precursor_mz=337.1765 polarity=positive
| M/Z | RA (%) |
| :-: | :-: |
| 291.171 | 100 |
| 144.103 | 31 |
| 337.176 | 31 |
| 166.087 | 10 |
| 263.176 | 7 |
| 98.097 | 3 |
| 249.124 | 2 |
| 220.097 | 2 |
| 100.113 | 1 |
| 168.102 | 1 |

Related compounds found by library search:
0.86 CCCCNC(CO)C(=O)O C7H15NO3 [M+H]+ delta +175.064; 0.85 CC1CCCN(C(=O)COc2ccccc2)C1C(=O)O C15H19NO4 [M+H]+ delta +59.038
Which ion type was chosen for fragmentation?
[M+H]+
Candidate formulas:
C17H24N2O5 (+2.1 ppm), C15H29FN2OS2 (-3.9 ppm), C11H25N6O4P (+5.2 ppm), C14H25F5O3 (-9.4 ppm), C22H24O3 (-9.9 ppm); 39 CHNOPSFCl formulas within 10 ppm
So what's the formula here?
C17H24N2O5
Mass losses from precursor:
CH2O2 (formic acid (or H2O + CO)) to 291.171
Q: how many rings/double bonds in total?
7
Any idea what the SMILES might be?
CCCN(CC(=O)O)C1CCN(c2cc(OC)cc(OC)c2)C1=O
Instrument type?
Bruker timsTOF Pro 2
Energy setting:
20 eV
Collision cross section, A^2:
186.6
